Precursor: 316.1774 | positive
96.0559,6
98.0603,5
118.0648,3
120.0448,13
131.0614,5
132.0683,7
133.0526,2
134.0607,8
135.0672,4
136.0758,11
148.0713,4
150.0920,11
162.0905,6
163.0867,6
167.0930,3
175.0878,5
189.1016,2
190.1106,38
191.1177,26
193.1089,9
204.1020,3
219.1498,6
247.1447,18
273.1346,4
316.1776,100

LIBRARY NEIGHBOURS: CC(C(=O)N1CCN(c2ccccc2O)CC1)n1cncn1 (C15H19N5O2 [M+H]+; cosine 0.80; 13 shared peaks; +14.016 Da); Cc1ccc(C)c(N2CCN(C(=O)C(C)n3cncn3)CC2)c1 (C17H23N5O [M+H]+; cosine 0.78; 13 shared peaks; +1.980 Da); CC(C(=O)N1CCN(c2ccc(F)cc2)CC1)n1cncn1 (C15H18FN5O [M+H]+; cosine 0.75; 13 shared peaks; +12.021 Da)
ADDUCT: [M+H]+
FORMULA: C16H21N5O2
FRAGMENTS: 247.1447 C14H19N2O2+; 193.1089 C9H13N4O+; 191.1177 C11H15N2O+; 190.1106 C9H12N5+; 150.0920 C9H12NO+; 136.0758 C8H10NO+; 134.0607 C8H8NO+; 120.0448 C7H6NO+
SMILES: COc1ccccc1N1CCN(C(=O)C(C)n2cncn2)CC1
INSTRUMENT: Bruker timsTOF Pro 2
COLLISION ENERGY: stepped 20/40/60 eV
CCS: 170.6
